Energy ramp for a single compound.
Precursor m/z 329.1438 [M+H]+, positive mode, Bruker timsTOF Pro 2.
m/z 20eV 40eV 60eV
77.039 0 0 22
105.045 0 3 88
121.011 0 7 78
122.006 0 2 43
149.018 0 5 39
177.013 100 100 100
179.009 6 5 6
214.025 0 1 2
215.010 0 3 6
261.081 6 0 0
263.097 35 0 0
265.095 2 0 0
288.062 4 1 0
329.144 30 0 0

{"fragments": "263.097 C12H15N4OS+; 177.013 C8H5N2OS+; 149.018 C7H5N2S+; 122.006 C6H4NS+; 77.039 C6H5+", "formula": "C17H20N4OS", "smiles": "C#CC(C)(C)N1CCN(C(=O)c2ccc(-c3cc[nH]n3)s2)CC1"}
